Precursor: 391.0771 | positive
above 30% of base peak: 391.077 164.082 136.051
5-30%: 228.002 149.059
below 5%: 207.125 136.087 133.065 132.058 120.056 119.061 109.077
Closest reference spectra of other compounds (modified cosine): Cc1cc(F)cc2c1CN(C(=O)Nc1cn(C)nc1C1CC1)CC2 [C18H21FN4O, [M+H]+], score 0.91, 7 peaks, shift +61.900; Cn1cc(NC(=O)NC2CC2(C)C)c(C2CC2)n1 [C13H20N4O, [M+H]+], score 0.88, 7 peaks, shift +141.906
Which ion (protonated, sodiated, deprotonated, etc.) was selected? [M+H]+
Formula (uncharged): C17H19BrN4O2
Can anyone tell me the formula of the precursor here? C17H20BrN4O2+
Fragment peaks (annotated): 228.002 C9H11BrNO+; 207.125 C10H15N4O+; 164.082 C8H10N3O+; 136.051 C6H6N3O+; 119.061 C7H7N2+
Structural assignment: Cn1cc(NC(=O)N2CCOc3cc(Br)ccc3C2)c(C2CC2)n1
Instrument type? Bruker timsTOF Pro 2
Energy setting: 20/40/60 eV combined
CCS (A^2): 185.0
